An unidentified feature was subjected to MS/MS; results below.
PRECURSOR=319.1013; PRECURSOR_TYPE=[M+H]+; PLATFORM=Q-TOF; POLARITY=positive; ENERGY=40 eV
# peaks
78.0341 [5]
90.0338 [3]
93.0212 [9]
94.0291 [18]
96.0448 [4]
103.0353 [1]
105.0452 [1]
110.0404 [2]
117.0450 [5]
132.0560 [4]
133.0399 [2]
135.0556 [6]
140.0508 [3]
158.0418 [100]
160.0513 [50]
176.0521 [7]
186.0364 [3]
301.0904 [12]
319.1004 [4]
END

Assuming [M+H]+, what neutral mass results? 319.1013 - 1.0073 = 318.0940 Da.
Formula: C15H12F2N4O2, +3.7 ppm, RDBE 11 (one of 65 candidates at 10 ppm).
Product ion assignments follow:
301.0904 C15H11F2N4O+, loss of water (H2O)
158.0418 C7H6F2NO+, loss of C8H7N3O
135.0556 C7H7N2O+, loss of C8H6F2N2O
132.0560 C7H6N3+, loss of C8H7F2NO2
117.0450 C7H5N2+, loss of C8H8F2N2O2
96.0448 C5H6NO+, loss of C10H7F2N3O
94.0291 C5H4NO+, loss of C10H9F2N3O
90.0338 C6H4N+, loss of C9H9F2N3O2
78.0341 C5H4N+, loss of C10H9F2N3O2
Assign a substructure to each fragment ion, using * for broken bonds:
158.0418 *c1cccc(OCC(F)F)n1
132.0560 *Nc1cccc2cn[nH]c12
117.0450 *c1cccc2cn[nH]c12
96.0448 *Oc1cccc(*)n1
Name: 6-(2,2-difluoroethoxy)-N-(1H-indazol-7-yl)pyridine-2-carboxamide; Formula: C15H12F2N4O2; SMILES: c1ccc2cn[nH]c2c1NC(=O)c1cccc(OCC(F)F)n1
